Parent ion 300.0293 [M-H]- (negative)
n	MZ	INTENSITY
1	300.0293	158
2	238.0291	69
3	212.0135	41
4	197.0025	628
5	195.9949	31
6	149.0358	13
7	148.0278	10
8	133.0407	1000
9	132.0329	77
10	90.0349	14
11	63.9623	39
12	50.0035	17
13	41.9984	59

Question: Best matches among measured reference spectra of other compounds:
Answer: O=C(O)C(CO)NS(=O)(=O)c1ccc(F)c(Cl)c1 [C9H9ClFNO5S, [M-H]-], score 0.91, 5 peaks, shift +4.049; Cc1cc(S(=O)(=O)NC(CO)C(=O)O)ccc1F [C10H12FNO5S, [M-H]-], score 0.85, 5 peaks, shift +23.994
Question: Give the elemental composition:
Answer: C10H11N3O6S
Question: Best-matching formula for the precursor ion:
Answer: C10H10N3O6S-
Question: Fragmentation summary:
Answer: 197.0025 C7H5N2O3S-, 133.0407 C7H5N2O-, 132.0329 C7H4N2O-
Question: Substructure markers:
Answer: 41.9984 = cyanate
Question: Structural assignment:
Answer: O=C(O)C(CO)NS(=O)(=O)c1ccc2[nH]c(=O)[nH]c2c1
Question: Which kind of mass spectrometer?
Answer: Orbitrap ID-X, MSn scans merged into one pseudo-MS2
Question: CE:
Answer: merged NCE 20/30/40/60
